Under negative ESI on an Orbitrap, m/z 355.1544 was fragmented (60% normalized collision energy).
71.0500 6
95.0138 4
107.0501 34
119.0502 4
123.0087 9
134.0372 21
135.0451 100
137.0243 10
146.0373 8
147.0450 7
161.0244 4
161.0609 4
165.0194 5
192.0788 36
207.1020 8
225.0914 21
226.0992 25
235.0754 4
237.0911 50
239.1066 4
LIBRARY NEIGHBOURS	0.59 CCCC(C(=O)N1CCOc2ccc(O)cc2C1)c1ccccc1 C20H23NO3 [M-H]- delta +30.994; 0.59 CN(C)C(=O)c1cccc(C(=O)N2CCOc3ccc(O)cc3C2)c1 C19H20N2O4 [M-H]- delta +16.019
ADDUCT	[M-H]-
FORMULA	C21H24O5
FRAGMENTS	237.0911 C16H13O2-; 226.0992 C15H14O2-; 192.0788 C11H12O3-; 135.0451 C8H7O2-; 107.0501 C7H7O-
CLASS	Stilbenes
GROUPS	carboxylic acid, alcohol, methoxy, benzene ring
SMILES	O=C(O)c1c(CCc2ccccc2)cc(OC)c2c1OC(C(C)(C)O)C2
